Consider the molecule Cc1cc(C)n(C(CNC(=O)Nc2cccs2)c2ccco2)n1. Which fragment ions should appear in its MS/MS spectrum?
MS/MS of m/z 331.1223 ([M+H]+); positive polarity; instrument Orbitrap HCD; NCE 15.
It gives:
above 30% of base peak:
235.0534 [C11H11N2O2S+]
5-30%:
110.0599 [C6H8NO+]	153.0115 [C6H5N2OS+]	331.1221 [C16H19N4O2S+]
below 5%:
97.0759 [C5H9N2+]	100.0214 [C4H6NS+]	136.0392 [C7H6NO2+]	167.0273 [C7H7N2OS+]
